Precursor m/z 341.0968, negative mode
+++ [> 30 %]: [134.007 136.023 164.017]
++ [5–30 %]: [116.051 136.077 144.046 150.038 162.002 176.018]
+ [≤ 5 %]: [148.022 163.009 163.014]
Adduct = [M-H]-
Formula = C18H18N2O3S
Fragments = 176.018 C9H6NOS-, 164.017 C8H6NOS-, 162.002 C8H4NOS-, 150.038 C8H8NS-, 144.046 C9H6NO-, 136.077 C8H10NO-, 136.023 C7H6NS-, 134.007 C7H4NS-
Groups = amide; lactam; alcohol; thioether; benzene ring
Smiles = c1cc(NC(=O)CN2C(=O)CSc3ccccc32)ccc1CCO
Instrument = Bruker timsTOF Pro 2
Collision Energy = 40 eV
Ccs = 186.4
